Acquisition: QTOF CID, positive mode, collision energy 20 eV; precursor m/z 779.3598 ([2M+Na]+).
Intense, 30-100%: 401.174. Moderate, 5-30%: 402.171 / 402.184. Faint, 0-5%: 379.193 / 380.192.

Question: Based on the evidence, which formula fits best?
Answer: C17H26N6O2S
